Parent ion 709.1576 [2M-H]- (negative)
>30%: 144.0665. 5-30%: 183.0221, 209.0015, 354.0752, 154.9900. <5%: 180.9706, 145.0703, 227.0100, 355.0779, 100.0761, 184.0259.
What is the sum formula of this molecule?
C16H18ClNO6
Ion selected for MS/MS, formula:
C32H35Cl2N2O12-
Tentative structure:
O=C(O)CC1CN(C(=O)Cc2cc(Cl)c3c(c2)OCCO3)CCO1
Instrument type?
Bruker timsTOF Pro 2
Which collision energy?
60 eV
Collision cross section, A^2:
240.8
